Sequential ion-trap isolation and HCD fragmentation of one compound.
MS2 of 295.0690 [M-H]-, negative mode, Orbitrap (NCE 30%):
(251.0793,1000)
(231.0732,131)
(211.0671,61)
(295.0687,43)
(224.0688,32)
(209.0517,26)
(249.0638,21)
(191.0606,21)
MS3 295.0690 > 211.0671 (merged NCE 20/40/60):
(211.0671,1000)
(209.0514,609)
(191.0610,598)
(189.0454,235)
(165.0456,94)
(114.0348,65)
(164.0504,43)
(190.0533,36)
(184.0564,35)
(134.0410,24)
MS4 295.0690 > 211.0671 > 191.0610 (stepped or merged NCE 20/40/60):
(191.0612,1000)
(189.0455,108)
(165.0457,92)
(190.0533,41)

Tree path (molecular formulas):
C14H10F3N2O2- -(CH2F2O2)-> C13H8FN2- -(FH)-> C13H7N2-
1. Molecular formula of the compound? C14H11F3N2O2
2. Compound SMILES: Cc1c(Nc2ncccc2C(=O)O)cccc1C(F)(F)F
3. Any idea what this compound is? Flunixin
